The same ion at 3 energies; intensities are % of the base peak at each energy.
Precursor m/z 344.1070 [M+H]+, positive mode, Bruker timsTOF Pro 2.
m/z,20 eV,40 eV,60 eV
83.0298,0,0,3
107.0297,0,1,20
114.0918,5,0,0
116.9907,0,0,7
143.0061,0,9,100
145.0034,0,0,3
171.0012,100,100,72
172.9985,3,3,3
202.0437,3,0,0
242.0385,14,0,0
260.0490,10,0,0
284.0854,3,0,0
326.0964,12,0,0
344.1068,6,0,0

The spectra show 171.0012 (C8H5ClFO+) as the strongest signal at low energy, with 143.0061 (C7H5ClF+) taking its place at high energy.
fragments: 326.0964 C16H18ClFNO3+; 260.0490 C11H12ClFNO3+; 242.0385 C11H10ClFNO2+; 171.0012 C8H5ClFO+; 143.0061 C7H5ClF+; 107.0297 C7H4F+
formula: C16H19ClFNO4
smiles: Cc1cc(C(=O)N(CCC(=O)O)C2CCOCC2)c(Cl)cc1F
